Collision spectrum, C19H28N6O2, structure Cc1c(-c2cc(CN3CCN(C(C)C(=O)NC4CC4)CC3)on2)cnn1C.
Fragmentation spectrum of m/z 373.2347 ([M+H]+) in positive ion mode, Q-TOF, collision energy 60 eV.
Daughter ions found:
M/Z: 82.0654 83.0605 84.0810 97.0766 98.0840 110.0839 111.0919 113.1077 122.0715 125.1079 148.0876 176.0826
rel_int: 48.0 21.2 8.0 31.4 100.0 11.4 8.4 8.6 17.9 72.9 22.7 7.8
CCS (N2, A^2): 200.9
